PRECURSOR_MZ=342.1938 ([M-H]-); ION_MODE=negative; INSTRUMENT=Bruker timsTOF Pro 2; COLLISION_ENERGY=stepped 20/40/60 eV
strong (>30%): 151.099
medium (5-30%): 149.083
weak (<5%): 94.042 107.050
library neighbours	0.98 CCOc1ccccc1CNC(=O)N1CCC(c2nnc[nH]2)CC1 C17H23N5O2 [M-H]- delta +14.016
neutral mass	343.2008
candidate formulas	C18H25N5O2 (+0.7 ppm), C18H33NOS2 (+2.1 ppm), C13H26ClN9 (+3.2 ppm); 28 CHNOPSFCl formulas within 10 ppm
formula	C18H25N5O2
fragments	151.099 C7H11N4-, 149.083 C7H9N4-
smiles	COc1ccc(C)cc1C(C)NC(=O)N1CCC(c2nnc[nH]2)CC1
name	N-[1-(2-methoxy-5-methylphenyl)ethyl]-4-(4H-1,2,4-triazol-3-yl)piperidine-1-carboxamide
